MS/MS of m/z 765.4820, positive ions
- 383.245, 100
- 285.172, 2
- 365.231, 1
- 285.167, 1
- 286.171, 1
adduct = [2M+H]+
neutral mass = 382.2369
formula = C22H30N4O2
groups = benzene ring; morpholine
smiles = CC1CN(c2nnc(C3CCc4ccccc43)n2CC2CCCCO2)CCO1
name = 4-[5-(2,3-dihydro-1H-inden-1-yl)-4-[(oxan-2-yl)methyl]-4H-1,2,4-triazol-3-yl]-2-methylmorpholine
instrument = Bruker timsTOF Pro 2
collision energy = 60 eV
ccs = 283.0
